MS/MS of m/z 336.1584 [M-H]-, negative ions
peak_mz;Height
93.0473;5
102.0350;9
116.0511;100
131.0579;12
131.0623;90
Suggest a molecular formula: C17H19N7O
Known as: N-{5H,6H,7H,8H-imidazo[1,2-a]pyridin-6-yl}-2-[5-(4-methylphenyl)-2H-1,2,3,4-tetrazol-2-yl]acetamide
Proposed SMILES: C1C(NC(=O)Cn2nnc(-c3ccc(C)cc3)n2)CCc2nccn21
MS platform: Bruker timsTOF Pro 2
Energy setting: 60 eV
CCS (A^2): 190.5
